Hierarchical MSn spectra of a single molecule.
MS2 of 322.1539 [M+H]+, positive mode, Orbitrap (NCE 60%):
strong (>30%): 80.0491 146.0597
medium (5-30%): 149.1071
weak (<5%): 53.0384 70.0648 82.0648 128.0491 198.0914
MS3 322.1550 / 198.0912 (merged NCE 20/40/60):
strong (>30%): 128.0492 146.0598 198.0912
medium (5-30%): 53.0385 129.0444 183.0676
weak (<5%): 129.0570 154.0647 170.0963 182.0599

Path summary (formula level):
C19H20N3O2+, minus C6H8N2O gives C13H12NO+
Give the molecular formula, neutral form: C19H19N3O2
Please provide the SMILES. O=C(Cn1cccc1)N1CCC(Oc2ccc3ccccc3n2)C1
